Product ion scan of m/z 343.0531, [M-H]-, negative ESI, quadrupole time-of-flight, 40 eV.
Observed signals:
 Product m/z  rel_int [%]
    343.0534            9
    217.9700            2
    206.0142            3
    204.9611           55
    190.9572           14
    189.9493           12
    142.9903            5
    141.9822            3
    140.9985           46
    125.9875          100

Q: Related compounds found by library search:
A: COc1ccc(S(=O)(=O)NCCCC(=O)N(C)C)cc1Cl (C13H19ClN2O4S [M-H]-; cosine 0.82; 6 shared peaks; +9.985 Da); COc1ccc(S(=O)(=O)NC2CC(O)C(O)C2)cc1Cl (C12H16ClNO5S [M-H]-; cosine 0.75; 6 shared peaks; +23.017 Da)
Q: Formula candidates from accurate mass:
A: C14H17ClN2O4S (+1.8 ppm), C10H7F3N8O3 (+3.1 ppm), C11H16F3N2O3PS (+9.4 ppm); 123 CHNOPSFCl formulas within 10 ppm
Q: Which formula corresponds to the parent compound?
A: C14H17ClN2O4S
Q: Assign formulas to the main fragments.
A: 190.9572 C6H4ClO3S-, 189.9493 C6H3ClO3S-
Q: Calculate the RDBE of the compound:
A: 7
Q: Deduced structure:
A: Oc1cc(S(=O)(=O)NCC(c2ccco2)N(C)C)ccc1Cl
